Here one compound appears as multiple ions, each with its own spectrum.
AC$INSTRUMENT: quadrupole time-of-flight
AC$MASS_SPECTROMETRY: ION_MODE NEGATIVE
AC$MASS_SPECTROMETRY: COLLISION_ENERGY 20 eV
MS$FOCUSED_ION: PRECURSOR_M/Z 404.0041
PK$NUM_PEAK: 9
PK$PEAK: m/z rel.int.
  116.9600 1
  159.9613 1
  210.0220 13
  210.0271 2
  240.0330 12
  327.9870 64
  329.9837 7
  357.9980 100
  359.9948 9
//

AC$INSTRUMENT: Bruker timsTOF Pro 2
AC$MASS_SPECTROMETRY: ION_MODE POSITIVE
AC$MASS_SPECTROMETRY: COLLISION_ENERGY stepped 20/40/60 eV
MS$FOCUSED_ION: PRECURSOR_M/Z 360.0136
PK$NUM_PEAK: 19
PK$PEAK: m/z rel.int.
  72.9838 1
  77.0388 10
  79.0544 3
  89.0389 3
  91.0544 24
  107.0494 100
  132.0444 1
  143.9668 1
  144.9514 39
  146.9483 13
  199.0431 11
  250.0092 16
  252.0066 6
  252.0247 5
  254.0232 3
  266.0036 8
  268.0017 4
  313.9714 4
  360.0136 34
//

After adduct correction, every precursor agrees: 359.0059 from 404.0041 as [M+HCOO]-, 359.0063 from 360.0136 as [M+H]+.
Q: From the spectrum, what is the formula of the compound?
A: C14H14ClNO4S2
Q: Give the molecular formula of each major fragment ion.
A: from the [M+HCOO]- precursor, 357.9980 C14H13ClNO4S2-; 327.9870 C13H11ClNO3S2-; 240.0330 C10H10NO4S-; 210.0220 C9H8NO3S-
Q: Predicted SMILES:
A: O=C(NCc1ccc(S(=O)(=O)CCO)cc1)c1ccc(Cl)s1
